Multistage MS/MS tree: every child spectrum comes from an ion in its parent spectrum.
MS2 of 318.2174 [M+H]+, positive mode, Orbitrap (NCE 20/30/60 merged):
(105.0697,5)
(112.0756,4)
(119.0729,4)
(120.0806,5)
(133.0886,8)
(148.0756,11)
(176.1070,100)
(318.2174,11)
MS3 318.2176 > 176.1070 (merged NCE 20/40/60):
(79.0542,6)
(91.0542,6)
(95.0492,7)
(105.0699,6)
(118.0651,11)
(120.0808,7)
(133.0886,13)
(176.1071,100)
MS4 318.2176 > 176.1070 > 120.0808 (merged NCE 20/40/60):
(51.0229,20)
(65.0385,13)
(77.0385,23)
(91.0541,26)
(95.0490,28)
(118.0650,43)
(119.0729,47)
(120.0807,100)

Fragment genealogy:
C18H28N3O2+ -(C7H14N2O)-> C11H14NO+ -(C3H4O)-> C8H10N+
{"formula": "C18H27N3O2", "smiles": "O1CCN2CCN(C(=O)c3ccc(N(CC)CC)cc3)CC2C1", "name": "N,N-diethyl-4-{octahydropyrazino[2,1-c][1,4]oxazine-8-carbonyl}aniline"}
